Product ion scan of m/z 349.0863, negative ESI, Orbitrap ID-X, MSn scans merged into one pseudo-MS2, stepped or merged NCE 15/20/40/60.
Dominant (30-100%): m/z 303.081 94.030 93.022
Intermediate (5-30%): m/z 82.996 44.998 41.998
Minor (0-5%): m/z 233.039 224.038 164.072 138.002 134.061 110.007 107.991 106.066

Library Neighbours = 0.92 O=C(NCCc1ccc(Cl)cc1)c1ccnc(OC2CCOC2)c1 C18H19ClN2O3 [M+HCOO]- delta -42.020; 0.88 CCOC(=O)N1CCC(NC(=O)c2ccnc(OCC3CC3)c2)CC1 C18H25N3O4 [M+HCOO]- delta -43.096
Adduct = [M+HCOO]-
Neutral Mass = 304.0882
Formula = C15H16N2O3S
Neutral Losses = CH2O2 (formic acid from the adduct) to 303.081
Diagnostic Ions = 41.998 = cyanate
Smiles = O=C(NCc1cccs1)c1ccnc(OC2CCOC2)c1
